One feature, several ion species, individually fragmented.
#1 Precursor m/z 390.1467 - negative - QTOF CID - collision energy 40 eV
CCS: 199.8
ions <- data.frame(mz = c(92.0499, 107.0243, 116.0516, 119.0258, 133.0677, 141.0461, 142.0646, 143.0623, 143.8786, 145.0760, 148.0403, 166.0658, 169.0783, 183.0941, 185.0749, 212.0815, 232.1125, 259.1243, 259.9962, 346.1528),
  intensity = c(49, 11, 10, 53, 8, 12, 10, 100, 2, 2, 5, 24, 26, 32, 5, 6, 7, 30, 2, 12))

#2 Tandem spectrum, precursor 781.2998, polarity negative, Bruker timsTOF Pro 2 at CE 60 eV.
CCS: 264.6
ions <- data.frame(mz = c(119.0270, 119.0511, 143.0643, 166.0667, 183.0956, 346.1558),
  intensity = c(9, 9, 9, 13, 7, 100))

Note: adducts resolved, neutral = 391.1540 from 390.1467 as [M-H]-, 391.1535 from 781.2998 as [2M-H]-.
Predicted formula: C22H21N3O4
Annotate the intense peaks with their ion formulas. from the [2M-H]- precursor, 346.1558 C21H20N3O2-; 119.0511 C8H7O-
Identify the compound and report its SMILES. CC1(c2ccccc2)CN(C(=O)c2cc(C(=O)O)nn2-c2ccccc2)CCO1
